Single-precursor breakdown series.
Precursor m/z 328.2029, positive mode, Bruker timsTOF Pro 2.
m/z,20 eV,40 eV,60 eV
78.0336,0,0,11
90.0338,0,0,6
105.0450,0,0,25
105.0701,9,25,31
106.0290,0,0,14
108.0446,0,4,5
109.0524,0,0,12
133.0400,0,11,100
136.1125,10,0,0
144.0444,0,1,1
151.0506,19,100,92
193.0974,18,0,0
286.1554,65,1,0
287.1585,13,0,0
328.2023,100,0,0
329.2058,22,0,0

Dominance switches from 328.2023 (C19H26N3O2+) to 133.0400 (C7H5N2O+) across the collision energy range.
1. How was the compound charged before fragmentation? [M+H]+
2. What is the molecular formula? C19H25N3O2
3. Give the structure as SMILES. CCCOc1ccc(CNC(=O)N(C)Cc2ccccc2C)cn1
